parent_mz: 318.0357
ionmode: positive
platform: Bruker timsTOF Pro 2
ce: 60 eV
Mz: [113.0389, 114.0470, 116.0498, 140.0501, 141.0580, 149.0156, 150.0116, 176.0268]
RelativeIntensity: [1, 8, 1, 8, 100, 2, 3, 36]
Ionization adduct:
[M+H]+
Assigned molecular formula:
C16H12ClNO2S
In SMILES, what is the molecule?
O=S(=O)(Cc1ccc(Cl)c2cccnc12)c1ccccc1
